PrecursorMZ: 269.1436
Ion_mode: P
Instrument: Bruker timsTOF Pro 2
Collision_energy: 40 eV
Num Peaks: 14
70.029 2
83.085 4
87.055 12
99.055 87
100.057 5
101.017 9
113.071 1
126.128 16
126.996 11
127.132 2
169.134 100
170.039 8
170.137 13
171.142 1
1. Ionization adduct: [M+H]+
2. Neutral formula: C12H20N4OS
3. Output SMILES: CC1CCCCN1CCNC(=O)Nc1nccs1
